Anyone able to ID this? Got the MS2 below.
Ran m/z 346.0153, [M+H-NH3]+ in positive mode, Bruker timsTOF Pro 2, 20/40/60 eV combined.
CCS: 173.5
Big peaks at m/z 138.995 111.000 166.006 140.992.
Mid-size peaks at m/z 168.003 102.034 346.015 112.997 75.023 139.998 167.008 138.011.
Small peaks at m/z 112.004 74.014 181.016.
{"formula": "C16H12Cl2N4O2", "name": "4-chloro-2-({[5-(3-chlorophenyl)-1,2,4-oxadiazol-3-yl]methyl}amino)benzamide", "smiles": "NC(=O)c1ccc(Cl)cc1NCc1noc(-c2cccc(Cl)c2)n1"}
